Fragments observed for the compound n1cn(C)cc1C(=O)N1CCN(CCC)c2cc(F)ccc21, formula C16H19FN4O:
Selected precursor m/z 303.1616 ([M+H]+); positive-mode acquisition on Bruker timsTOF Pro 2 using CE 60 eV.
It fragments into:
(81.0450,174) / (109.0404,1000) / (124.0565,26) / (137.0525,34) / (145.0767,22) / (149.0519,21) / (150.0597,47) / (164.0748,33) / (165.0830,114)
